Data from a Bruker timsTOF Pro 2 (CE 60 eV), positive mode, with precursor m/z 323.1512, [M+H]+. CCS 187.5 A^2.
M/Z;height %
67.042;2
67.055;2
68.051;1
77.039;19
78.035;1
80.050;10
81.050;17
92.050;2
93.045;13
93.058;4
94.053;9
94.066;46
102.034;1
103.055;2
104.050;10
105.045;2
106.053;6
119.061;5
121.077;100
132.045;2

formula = C18H18N4O2
groups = amide; nitrile; benzene ring; pyrazole
smiles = N#Cc1ccc(OC2CN(C(=O)C3CCCc4[nH]ncc43)C2)cc1
name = 4-{[1-(4,5,6,7-tetrahydro-1H-indazole-4-carbonyl)azetidin-3-yl]oxy}benzonitrile
